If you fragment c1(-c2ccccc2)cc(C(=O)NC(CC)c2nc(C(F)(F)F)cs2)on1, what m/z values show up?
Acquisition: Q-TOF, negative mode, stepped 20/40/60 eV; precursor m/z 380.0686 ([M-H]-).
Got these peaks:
LARGE, above 30% of base peak: 151.979 [C4HF3NS-] / 235.016 [C8H6F3N2OS-] / 380.070 [C17H13F3N3O2S-]. MEDIUM, 5-30%: 81.976 / 124.968 / 131.972 [C4F2NS-] / 192.010 [C7H5F3NS-] / 233.037.
CCS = 190.8
